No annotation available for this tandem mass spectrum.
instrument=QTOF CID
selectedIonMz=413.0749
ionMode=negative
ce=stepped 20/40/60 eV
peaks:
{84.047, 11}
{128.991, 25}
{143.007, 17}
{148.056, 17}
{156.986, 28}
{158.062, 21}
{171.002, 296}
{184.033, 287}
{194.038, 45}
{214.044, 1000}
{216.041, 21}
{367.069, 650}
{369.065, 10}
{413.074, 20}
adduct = [M+HCOO]-
neutral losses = CH2O2 (formic acid from the adduct) to 367.069
formula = C17H18ClFN2O2S
smiles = O=C(NCCc1cccs1)N1CCOC(c2ccc(F)c(Cl)c2)C1
name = 2-(3-chloro-4-fluorophenyl)-N-[2-(thiophen-2-yl)ethyl]morpholine-4-carboxamide
